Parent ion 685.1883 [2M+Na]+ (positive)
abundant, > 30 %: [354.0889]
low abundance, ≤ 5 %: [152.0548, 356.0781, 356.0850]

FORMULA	C16H17N3O3S
INSTRUMENT	Bruker timsTOF Pro 2
COLLISION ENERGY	40 eV
CCS	260.0
